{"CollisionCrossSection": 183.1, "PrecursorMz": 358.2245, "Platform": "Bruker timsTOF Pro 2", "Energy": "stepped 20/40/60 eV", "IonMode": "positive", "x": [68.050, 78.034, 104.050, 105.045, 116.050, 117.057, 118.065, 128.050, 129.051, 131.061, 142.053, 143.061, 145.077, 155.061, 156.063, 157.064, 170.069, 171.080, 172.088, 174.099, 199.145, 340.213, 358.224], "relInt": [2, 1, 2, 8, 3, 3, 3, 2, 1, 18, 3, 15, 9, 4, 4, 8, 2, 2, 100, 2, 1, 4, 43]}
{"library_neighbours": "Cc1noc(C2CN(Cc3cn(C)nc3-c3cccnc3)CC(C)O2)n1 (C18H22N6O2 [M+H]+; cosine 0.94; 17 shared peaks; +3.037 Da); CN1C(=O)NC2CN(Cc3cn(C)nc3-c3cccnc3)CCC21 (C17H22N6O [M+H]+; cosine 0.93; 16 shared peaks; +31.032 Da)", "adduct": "[M+H]+", "formula": "C19H27N5O2", "precursor_ion": "C19H28N5O2+", "fragments": "172.088 C10H10N3+, 143.061 C9H7N2+, 131.061 C8H7N2+", "smiles": "CN(C)C(=O)CC1(O)CCCN(Cc2cn(C)nc2-c2cccnc2)C1", "name": "2-(3-hydroxy-1-{[1-methyl-3-(pyridin-3-yl)-1H-pyrazol-4-yl]methyl}piperidin-3-yl)-N,N-dimethylacetamide"}
